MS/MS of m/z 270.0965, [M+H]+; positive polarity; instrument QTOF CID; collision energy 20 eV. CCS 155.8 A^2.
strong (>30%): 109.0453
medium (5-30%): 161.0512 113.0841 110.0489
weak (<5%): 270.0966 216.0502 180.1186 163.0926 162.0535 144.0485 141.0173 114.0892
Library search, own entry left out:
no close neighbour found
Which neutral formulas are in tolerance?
C13H16FNO2S (+2.4 ppm), C8H11F4N5O (-2.8 ppm), C13H19NOS2 (-5.9 ppm), C16H15NOS (+6.6 ppm), C9H16FNO7 (-6.9 ppm); 18 CHNOPSFCl formulas within 10 ppm
Assigned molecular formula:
C13H16FNO2S
Fragment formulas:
161.0512 C6H11NO2S+, 113.0841 C6H11NO+, 109.0453 C7H6F+
Which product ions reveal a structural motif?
109.0453 = fluorobenzyl
Structure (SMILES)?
c1ccc(CS(=O)CC(=O)NCC2CC2)c(F)c1
